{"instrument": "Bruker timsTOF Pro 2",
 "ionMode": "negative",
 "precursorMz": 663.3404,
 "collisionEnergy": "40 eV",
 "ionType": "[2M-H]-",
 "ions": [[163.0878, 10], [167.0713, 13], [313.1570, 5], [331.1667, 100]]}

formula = C18H24N2O4
smiles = CC(=O)N(C)c1ccc(NC(=O)CC2(C(=O)O)CCCCC2)cc1
name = 1-({[4-(N-methylacetamido)phenyl]carbamoyl}methyl)cyclohexane-1-carboxylic acid
